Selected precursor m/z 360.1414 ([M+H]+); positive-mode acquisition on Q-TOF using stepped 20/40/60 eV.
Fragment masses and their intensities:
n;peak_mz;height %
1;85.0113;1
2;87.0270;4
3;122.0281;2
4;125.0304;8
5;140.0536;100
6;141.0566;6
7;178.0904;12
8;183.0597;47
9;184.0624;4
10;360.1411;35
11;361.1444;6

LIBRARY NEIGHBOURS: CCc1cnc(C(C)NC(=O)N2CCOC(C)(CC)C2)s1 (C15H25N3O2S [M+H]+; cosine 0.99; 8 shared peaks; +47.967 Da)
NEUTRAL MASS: 359.1337
FORMULA: C15H25N3O3S2
FRAGMENTS: 183.0597 C8H11N2OS+, 178.0904 C7H16NO2S+, 140.0536 C7H10NS+, 125.0304 C6H7NS+, 87.0270 C4H7S+
SMILES: CCc1cnc(C(C)NC(=O)N2CCC(C)(C)S(=O)(=O)CC2)s1
